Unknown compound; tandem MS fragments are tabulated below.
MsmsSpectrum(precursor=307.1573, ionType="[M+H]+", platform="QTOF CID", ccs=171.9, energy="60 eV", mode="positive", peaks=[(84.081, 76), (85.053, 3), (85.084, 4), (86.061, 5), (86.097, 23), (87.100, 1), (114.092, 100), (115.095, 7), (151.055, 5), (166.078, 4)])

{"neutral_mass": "306.1492", "precursor_ion": "C15H20FN4O2+", "fragments": "166.078 C8H9FN3+; 114.092 C6H12NO+; 86.097 C5H12N+; 86.061 C4H8NO+; 84.081 C5H10N+", "formula": "C15H19FN4O2", "rdbe": "8", "groups": "amide, tertiary amine, benzene ring, morpholine, imidazole, aryl fluoride", "smiles": "CCN1CCOCC1C(=O)Nc1nc2cc(F)ccc2n1C"}
